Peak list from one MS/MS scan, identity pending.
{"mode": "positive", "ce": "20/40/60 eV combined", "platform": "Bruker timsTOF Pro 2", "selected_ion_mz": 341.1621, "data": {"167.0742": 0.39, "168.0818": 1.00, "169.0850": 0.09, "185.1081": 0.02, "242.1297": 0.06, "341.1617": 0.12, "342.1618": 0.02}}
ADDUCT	[M+H]+
FORMULA	C18H20N4O3
SMILES	CC(=O)NCC(=O)NCC(=O)NC(c1ccccc1)c1ccccn1
NAME	2-acetamido-N-({[phenyl(pyridin-2-yl)methyl]carbamoyl}methyl)acetamide
